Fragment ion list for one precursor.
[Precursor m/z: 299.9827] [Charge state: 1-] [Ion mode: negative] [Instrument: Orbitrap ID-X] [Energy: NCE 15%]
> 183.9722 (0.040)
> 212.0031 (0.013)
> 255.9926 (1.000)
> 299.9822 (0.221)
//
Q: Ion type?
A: [M-H]-
Q: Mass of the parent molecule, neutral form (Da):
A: 300.9909
Q: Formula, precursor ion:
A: C12H8Cl2NO4-
Q: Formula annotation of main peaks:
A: 255.9926 C11H8Cl2NO2-; 183.9722 C8H4Cl2N-
Q: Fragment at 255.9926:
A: C11H8Cl2NO2-
Q: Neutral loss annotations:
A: CO2 (carbon dioxide) to 255.9926
Q: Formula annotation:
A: C12H9Cl2NO4
Q: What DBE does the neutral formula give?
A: 8
Q: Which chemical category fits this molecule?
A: Indolecarboxylic acids and derivatives
Q: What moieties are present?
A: carboxylic acid, benzene ring, indole, aryl chloride
Q: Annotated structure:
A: O=C(O)CCc1c(C(=O)O)[nH]c2cc(Cl)cc(Cl)c12
